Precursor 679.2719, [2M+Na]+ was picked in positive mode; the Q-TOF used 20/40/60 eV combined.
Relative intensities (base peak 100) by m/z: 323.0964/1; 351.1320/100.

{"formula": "C18H20N2O4", "precursor_ion": "C36H40N4NaO8+"}
